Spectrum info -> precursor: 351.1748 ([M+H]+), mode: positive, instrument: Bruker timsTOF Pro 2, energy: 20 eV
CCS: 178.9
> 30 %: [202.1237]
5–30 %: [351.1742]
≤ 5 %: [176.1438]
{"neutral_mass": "350.1664", "candidate_formulas": "C8H22ClF3N10 (+1.6 ppm), C18H26N2O3S (+3.2 ppm), C13H26F4N2O2S (+6.9 ppm), C13H24F2N6OS (-7.2 ppm), C15H22N6O4 (-7.8 ppm); 50 CHNOPSFCl formulas within 10 ppm", "formula": "C18H26N2O3S", "fragments": "202.1237 C13H16NO+", "smiles": "O=C(NC1CCCS(=O)(=O)C1)N1CCCCC1Cc1ccccc1"}
